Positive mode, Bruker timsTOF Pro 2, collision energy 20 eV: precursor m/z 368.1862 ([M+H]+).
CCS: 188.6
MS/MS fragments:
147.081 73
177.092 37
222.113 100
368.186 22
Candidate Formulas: C15H31ClN3O3P (-0.6 ppm), C22H25NO4 (+1.5 ppm), C12H27Cl2N9 (+6.2 ppm), C10H22F5N7O2 (+9.3 ppm); 52 CHNOPSFCl formulas within 10 ppm
Formula: C22H25NO4
Fragments: 222.113 C12H16NO3+; 177.092 C11H13O2+; 147.081 C10H11O+
Smiles: CC(C)(C(=O)NC1CCCOc2ccccc21)c1ccc2c(c1)OCCO2
